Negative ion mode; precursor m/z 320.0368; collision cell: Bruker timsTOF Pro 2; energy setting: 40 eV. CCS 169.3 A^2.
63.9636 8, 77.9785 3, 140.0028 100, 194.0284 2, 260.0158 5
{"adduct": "[M-H]-", "formula": "C12H16ClNO5S", "fragments": "260.0158 C10H11ClNO3S-; 63.9636 O2S-", "rdbe": "5", "smiles": "COC(=O)C(C)(C)NS(=O)(=O)c1ccc(OC)c(Cl)c1"}
